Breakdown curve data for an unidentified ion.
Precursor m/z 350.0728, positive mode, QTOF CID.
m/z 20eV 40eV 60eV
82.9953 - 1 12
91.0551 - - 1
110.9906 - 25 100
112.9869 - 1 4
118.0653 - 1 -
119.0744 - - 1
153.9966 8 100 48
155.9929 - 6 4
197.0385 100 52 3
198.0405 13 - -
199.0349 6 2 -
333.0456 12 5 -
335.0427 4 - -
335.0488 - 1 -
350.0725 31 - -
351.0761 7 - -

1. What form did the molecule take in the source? [M+H]+
2. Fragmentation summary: 333.0456 C16H14ClN2O2S+, 153.9966 C6H4NO2S+, 110.9906 C5H3OS+, 82.9953 C4H3S+
3. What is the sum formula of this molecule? C16H16ClN3O2S
4. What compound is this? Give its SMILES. NC(=O)c1ccc(C(=O)N2CCNCC2c2ccccc2Cl)s1
